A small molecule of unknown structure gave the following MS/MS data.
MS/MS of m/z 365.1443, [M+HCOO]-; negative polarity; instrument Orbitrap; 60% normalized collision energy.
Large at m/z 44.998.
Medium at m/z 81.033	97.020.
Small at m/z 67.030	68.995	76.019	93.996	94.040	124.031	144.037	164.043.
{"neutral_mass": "320.1460", "precursor_ion": "C14H20F3N4O4-", "fragments": "94.040 C4H4N3-, 81.033 C3H3N3-", "formula": "C13H19F3N4O2", "rdbe": "5", "groups": "urea; pyrazole; trifluoromethyl", "smiles": "n1(CC(F)(F)F)cc(NC(=O)NC2CCOC(C)(C)C2)cn1"}
